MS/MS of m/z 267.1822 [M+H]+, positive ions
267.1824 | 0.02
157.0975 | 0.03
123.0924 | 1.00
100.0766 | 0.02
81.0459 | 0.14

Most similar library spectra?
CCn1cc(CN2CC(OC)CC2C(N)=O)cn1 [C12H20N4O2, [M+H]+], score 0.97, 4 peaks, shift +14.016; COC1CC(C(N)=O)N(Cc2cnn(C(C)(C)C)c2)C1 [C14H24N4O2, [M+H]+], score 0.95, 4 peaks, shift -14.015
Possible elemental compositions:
C13H22N4O2 (+2.4 ppm), C11H27N2O3P (-3.8 ppm), C12H27ClN2O2 (-4.4 ppm); 6 CHNOPSFCl formulas within 10 ppm
Top-ranked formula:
C13H22N4O2
Formula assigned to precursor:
C13H23N4O2+
Proposed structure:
COC1CC(C(N)=O)N(Cc2cnn(C(C)C)c2)C1
Instrument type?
Bruker timsTOF Pro 2
Energy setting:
20 eV
Collision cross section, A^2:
164.4
